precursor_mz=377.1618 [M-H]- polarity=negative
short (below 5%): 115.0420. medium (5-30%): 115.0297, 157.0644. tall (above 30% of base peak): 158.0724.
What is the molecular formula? C21H22N4O3. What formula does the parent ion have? C21H21N4O3-. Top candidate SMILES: Cc1nc(-c2cccc(C(=O)OC(C)C(=O)NC(C)c3ccccc3)c2)n[nH]1. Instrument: Bruker timsTOF Pro 2. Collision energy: 60 eV. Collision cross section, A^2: 193.6.
